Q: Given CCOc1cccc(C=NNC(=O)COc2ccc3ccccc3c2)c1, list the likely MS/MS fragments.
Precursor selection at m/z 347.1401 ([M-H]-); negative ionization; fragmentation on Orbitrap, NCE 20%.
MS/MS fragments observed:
mid-size peaks: m/z 111.0563, 142.0663, 347.1415 [C21H19N2O3-], 155.0462
big peaks: m/z 200.0719 [C12H10NO2-], 143.0502 [C10H7O-], 289.1354 [C19H17N2O-]
